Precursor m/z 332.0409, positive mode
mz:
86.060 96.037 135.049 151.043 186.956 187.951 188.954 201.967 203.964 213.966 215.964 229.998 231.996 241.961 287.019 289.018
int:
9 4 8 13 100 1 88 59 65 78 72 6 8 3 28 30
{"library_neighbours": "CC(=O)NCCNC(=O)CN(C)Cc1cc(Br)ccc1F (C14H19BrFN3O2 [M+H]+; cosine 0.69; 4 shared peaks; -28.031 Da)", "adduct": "[M+H]+", "formula": "C12H15BrFN3O2", "fragments": "213.966 C8H6BrFN+; 201.967 C7H6BrFN+; 186.956 C7H5BrF+", "groups": "amide, secondary amine, benzene ring, aryl fluoride, aryl bromide", "smiles": "CN(C)C(=O)CNC(C(N)=O)c1ccc(Br)cc1F", "name": "2-(4-bromo-2-fluorophenyl)-2-{[(dimethylcarbamoyl)methyl]amino}acetamide", "instrument": "Bruker timsTOF Pro 2", "collision_energy": "40 eV", "ccs": "166.5"}
